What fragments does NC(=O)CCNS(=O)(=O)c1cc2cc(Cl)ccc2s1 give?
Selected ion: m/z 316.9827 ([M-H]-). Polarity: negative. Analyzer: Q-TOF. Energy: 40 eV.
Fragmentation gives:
(77.9659, 51) NO2S-, (79.9817, 12) H2NO2S-, (106.9919, 18), (166.9727, 100) C8H4ClS-, (180.9750, 5), (181.9832, 24), (245.9454, 51) C8H5ClNO2S2-
